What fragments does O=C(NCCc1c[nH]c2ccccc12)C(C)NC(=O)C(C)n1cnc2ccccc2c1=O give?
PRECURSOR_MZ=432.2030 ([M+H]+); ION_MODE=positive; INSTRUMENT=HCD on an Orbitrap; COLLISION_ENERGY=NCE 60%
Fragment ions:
s (30-100%): 129.0445 173.0710 | m (5-30%): 120.0441 144.0806 201.0658 | w (0-5%): 147.0553 188.0708
